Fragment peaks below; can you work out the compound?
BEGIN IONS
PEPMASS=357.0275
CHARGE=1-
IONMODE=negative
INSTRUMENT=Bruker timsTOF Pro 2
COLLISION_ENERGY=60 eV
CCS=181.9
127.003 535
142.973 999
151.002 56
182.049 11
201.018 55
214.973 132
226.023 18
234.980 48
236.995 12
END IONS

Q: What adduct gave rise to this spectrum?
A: [M-H]-
Q: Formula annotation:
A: C18H12ClFN2OS
Q: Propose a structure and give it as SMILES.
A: O=C(Nc1ccncc1)c1c(F)cccc1Sc1ccc(Cl)cc1
Q: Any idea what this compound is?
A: 2-[(4-chlorophenyl)sulfanyl]-6-fluoro-N-(pyridin-4-yl)benzamide
